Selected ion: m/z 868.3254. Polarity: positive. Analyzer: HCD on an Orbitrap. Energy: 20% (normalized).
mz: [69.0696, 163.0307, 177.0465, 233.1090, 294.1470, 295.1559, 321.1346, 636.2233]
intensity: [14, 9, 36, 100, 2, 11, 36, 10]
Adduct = [M+H]+
Formula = C45H50ClN7O7S
Class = Diazinanes / Piperazines
Name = Venetoclax
Smiles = c1(Oc2cc(N3CCN(CC4=C(c5ccc(Cl)cc5)CC(C)(C)CC4)CC3)ccc2C(=O)NS(=O)(=O)c2ccc(NCC3CCOCC3)c([N+](=O)[O-])c2)cnc2[nH]ccc2c1
